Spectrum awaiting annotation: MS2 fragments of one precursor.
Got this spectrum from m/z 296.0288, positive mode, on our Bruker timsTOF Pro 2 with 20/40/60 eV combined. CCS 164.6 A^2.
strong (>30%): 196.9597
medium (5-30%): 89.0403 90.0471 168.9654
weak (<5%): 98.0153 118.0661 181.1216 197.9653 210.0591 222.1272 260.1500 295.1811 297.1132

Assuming [M+H-NH3]+, what neutral mass results? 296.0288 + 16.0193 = 312.0481 Da.
Elemental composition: C13H17BrN2O2, +2.3 ppm, RDBE 6.
Explaining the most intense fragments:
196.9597 C8H6BrO+, loss of C5H9NO
168.9654 C7H6Br+, loss of C6H9NO2
90.0471 C7H6+, loss of C6H9BrNO2
89.0403 C7H5+, loss of C6H10BrNO2
Note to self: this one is Cc1c(Br)cccc1C(=O)NCC(C)(C)C(N)=O, C13H17BrN2O2.
